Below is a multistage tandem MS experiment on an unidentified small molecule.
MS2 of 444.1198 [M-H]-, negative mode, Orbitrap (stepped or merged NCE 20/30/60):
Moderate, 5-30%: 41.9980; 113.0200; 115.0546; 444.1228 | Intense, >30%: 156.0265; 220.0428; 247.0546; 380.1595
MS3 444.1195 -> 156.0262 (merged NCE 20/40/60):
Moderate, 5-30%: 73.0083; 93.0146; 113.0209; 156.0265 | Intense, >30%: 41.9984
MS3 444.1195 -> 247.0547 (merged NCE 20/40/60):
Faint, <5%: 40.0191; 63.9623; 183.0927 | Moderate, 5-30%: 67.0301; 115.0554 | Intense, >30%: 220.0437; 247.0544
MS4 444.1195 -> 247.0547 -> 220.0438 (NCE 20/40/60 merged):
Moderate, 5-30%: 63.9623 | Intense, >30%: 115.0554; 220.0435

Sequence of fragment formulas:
C22H20F2N3O3S- -(C15H16N2O2S)-> C7H4F2NO-
C22H20F2N3O3S- -(C10H9F2NO)-> C12H11N2O2S- -(CHN)-> C11H10NO2S-
{"formula": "C22H21F2N3O3S", "name": "(3,5-DIFLUOROPHENYL)[4-(4-METHYL-1,1-DIOXIDO-5-PHENYL-3-ISOTHIAZOLYL)-1,4-DIAZEPAN-1-YL]METHANONE", "smiles": "c1c(F)cc(F)cc1C(=O)N1CCCN(C2=NS(=O)(=O)C(c3ccccc3)=C2C)CC1"}
